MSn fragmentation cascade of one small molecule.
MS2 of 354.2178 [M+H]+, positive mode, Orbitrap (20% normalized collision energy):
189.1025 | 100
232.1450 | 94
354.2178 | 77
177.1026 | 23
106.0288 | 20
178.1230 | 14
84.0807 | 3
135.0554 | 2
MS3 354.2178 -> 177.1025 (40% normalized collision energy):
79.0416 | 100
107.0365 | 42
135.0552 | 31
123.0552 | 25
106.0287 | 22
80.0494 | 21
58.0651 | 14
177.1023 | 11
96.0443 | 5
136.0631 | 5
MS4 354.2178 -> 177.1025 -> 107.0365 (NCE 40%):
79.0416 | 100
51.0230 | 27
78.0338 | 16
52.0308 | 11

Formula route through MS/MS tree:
C21H28N3O2+ -(C11H15NO)-> C10H13N2O+ -(C4H8N)-> C6H5NO+
FORMULA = C21H27N3O2
SMILES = Cc1ccc(C)c(OCCNC2CCN(C(=O)c3ccncc3)CC2)c1
